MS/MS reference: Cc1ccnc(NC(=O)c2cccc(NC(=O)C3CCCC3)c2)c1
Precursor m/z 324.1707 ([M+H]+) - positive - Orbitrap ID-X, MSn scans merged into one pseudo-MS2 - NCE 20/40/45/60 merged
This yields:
41.0386, 6 (C3H5+); 65.0384, 33 (C5H5+); 69.0697, 72 (C5H9+); 92.0493, 13 (C6H6N+); 97.0646, 20 (C6H9O+); 110.0599, 65 (C6H8NO+); 120.0442, 7 (C7H6NO+); 129.0445, 7 (C8H5N2+); 197.1071, 6; 216.1018, 100 (C13H14NO2+); 306.1600, 28 (C19H20N3O+); 324.1708, 94 (C19H22N3O2+)
